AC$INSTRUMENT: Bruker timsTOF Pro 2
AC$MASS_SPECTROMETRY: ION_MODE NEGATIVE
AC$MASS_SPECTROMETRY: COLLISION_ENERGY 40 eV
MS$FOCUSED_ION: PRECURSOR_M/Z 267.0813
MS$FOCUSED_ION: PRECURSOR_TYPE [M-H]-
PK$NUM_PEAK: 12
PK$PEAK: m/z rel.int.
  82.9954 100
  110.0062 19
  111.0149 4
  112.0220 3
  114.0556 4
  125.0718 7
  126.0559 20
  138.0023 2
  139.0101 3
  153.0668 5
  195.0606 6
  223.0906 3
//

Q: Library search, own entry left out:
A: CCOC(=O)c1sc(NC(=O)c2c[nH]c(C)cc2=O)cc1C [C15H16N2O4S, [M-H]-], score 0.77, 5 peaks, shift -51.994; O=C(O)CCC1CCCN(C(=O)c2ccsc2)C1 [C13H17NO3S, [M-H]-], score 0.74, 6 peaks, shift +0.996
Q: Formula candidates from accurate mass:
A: C12H13F5O (-0.3 ppm), C12H16N2O3S (+1.5 ppm), C7H17ClN6OS (+4.7 ppm), C8H15F2N4O2P (-5.6 ppm), C13H17O4P (+7.9 ppm); 29 CHNOPSFCl formulas within 10 ppm
Q: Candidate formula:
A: C12H16N2O3S
Q: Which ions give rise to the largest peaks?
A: 126.0559 C6H8NO2-, 110.0062 C5H4NS-, 82.9954 C4H3S-
Q: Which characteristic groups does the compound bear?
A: carboxylic acid, amide, tertiary amine, pyrrolidine, thiophene
Q: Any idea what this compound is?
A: (2R)-1-({[(thiophen-2-yl)methyl]carbamoyl}methyl)pyrrolidine-2-carboxylic acid
Q: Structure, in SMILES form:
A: O=C(CN1CCCC1C(=O)O)NCc1cccs1
